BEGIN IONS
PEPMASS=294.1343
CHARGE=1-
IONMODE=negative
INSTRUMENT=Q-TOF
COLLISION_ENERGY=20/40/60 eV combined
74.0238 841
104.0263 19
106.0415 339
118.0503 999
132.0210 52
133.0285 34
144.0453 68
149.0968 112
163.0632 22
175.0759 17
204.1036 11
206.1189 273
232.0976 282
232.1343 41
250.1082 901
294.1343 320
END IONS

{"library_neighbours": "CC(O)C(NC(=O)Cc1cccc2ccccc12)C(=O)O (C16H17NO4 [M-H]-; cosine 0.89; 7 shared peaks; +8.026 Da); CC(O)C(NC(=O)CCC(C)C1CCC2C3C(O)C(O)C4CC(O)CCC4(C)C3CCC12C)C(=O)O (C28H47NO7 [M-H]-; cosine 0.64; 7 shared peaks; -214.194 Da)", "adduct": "[M-H]-", "neutral_mass": "295.1420", "formula": "C15H21NO5", "fragments": "250.1082 C13H16NO4-; 232.0976 C13H14NO3-; 118.0503 C4H8NO3-; 106.0415 C7H6O-; 74.0238 C2H4NO2-", "diagnostic_ions": "74.0238 = glycinate", "smiles": "C(C)(O)C(NC(=O)Cc1cccc(OC(C)C)c1)C(=O)O"}
